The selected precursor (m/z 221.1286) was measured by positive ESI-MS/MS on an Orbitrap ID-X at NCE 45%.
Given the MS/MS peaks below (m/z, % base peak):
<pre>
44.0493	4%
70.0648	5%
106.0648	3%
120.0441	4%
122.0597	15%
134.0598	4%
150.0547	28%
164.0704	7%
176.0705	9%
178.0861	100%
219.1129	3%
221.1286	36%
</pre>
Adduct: [M+H]+
Formula: C12H16N2O2
Name: Eltoprazine
Smiles: c1cc2c(c(N3CCNCC3)c1)OCCO2
